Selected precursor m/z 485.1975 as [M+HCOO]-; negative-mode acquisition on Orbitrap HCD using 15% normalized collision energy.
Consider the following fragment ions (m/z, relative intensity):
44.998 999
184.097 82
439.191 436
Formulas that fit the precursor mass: C22H28N6O2S (-0.3 ppm), C17H31F3N6S2 (-2.4 ppm), C13H28N8O9 (+3.1 ppm); 82 CHNOPSFCl formulas within 5 ppm
Top-ranked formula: C22H28N6O2S
PRECURSOR_FORMULA: C23H29N6O4S-
Connectivity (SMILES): CSc1ccc(CNC(=O)Cn2nc3c(N4CC(C)CC(C)C4)nccn3c2=O)cc1
